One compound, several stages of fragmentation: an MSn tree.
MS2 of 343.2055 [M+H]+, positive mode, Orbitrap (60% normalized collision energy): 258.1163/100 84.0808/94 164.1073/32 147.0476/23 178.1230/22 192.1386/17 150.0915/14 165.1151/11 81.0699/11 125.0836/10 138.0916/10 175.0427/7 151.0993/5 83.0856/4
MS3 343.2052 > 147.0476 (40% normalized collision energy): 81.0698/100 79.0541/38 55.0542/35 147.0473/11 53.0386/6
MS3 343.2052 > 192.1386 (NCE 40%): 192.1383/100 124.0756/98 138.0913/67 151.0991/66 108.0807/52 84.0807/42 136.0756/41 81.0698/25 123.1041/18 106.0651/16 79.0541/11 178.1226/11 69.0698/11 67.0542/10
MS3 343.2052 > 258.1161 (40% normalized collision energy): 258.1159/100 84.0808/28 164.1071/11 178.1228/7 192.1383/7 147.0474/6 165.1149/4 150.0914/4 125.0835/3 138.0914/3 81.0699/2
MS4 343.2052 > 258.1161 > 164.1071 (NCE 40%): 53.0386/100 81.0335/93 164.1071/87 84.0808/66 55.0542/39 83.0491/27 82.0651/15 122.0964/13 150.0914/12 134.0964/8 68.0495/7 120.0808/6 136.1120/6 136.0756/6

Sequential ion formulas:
C17H31N2O3S+ -(C11H20N2O)-> C6H11O2S+
C17H31N2O3S+ -(C5H13NO2S)-> C12H18NO+
C17H31N2O3S+ -(C5H11N)-> C12H20NO3S+ -(C2H6O2S)-> C10H14NO+
Q: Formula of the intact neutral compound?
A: C17H30N2O3S
Q: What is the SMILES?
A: O=C(CC1CCCS(=O)(=O)C1)N1CCCC1CN1CCCCC1
